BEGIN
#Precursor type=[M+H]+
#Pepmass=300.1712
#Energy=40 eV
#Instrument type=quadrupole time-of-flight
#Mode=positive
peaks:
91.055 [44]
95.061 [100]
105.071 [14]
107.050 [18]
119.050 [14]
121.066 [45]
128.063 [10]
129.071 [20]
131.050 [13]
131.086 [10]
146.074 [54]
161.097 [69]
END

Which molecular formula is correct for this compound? C17H21N3O2
Proposed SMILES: COc1ccc(C2CCCN2C(=O)Cn2cc(C)cn2)cc1
So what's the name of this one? 1-[2-(4-methoxyphenyl)pyrrolidin-1-yl]-2-(4-methyl-1H-pyrazol-1-yl)ethan-1-one
